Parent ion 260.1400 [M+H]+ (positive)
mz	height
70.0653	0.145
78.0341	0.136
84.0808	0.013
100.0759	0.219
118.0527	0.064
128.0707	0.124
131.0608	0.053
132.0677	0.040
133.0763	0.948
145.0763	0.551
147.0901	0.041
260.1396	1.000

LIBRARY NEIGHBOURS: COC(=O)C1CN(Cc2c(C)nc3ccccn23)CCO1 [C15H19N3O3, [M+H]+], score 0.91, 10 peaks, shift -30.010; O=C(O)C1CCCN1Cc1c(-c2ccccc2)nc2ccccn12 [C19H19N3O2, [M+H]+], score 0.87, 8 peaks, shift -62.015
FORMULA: C14H17N3O2
FRAGMENTS: 145.0763 C9H9N2+, 133.0763 C8H9N2+, 131.0608 C8H7N2+, 128.0707 C6H10NO2+, 118.0527 C7H6N2+, 100.0759 C5H10NO+, 78.0341 C5H4N+, 70.0653 C4H8N+
GROUPS: carboxylic acid; tertiary amine; pyridine; pyrrolidine; imidazole
SMILES: Cc1nc2ccccn2c1CN1CCCC1C(=O)O
NAME: (2R)-1-({2-methylimidazo[1,2-a]pyridin-3-yl}methyl)pyrrolidine-2-carboxylic acid
INSTRUMENT: Bruker timsTOF Pro 2
COLLISION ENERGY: 20/40/60 eV combined
CCS: 155.2
